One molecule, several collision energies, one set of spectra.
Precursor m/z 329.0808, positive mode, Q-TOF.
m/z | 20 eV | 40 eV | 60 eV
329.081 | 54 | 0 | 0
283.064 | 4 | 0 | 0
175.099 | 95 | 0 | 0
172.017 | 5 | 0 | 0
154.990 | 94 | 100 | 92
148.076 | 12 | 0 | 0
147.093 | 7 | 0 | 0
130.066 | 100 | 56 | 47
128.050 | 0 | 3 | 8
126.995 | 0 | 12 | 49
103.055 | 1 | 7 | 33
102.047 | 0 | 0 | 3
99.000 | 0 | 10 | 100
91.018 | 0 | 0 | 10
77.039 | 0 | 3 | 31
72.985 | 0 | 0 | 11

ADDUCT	[M+H]+
FRAGMENTS	175.099 C9H11N4+, 154.990 C7H4ClO2+, 126.995 C6H4ClO+, 99.000 C5H4Cl+, 77.039 C6H5+
FORMULA	C16H13ClN4O2
SMILES	O=C(NCc1cn(-c2ccccc2)nn1)c1ccc(O)c(Cl)c1
NAME	3-chloro-4-hydroxy-N-[(1-phenyl-1H-1,2,3-triazol-4-yl)methyl]benzamide
